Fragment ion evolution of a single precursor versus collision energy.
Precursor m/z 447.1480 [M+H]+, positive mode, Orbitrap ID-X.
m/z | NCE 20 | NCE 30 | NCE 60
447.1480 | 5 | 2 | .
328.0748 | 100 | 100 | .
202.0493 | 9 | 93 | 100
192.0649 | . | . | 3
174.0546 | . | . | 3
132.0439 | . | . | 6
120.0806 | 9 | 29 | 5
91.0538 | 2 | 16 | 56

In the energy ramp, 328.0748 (C16H14N3O3S+) starts as the base peak and 202.0493 (C11H8NO3+) ends as it.
formula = C24H22N4O3S
smiles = c1cccc(CN2CCc3nc(NC(=O)c4cccc(N5C(=O)CCC5=O)c4)sc3C2)c1
